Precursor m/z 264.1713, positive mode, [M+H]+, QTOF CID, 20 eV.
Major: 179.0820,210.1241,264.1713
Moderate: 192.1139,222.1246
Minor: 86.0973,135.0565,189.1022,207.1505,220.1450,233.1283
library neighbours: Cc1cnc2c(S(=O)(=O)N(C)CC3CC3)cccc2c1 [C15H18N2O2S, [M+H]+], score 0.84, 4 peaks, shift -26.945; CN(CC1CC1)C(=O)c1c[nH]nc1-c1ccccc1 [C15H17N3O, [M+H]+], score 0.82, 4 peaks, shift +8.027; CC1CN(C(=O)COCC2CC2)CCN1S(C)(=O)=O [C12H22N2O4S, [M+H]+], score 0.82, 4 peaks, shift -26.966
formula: C14H21N3O2
smiles: CC1Cc2c(C(=O)N(C)CC3CC3)n[nH]c2C(C)O1
